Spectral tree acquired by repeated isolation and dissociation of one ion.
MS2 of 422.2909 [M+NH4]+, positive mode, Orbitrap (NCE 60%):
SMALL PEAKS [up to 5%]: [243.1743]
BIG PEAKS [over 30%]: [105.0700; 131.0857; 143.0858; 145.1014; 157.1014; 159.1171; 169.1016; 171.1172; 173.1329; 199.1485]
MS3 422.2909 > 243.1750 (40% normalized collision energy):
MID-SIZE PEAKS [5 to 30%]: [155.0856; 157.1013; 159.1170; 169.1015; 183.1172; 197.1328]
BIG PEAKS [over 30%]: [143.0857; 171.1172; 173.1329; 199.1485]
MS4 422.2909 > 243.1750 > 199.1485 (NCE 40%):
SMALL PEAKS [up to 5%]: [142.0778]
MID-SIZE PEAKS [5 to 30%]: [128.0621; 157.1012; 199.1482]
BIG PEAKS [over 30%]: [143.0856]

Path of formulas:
C24H40NO5+ -(C7H17NO4)-> C17H23O+ -(C2H4O)-> C15H19+
formula	C24H36O5
class	Delta valerolactones
np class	Polyketides / Cyclic polyketides
smiles	CCC(C)C(=O)OC1CC(C)C=C2C=CC(C)C(CCC3CC(O)CC(=O)O3)C21
name	lovastatin
reported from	Aspergillus terreus, Monascus ruber, Monascus purpureus, Monascus pilosus, among others
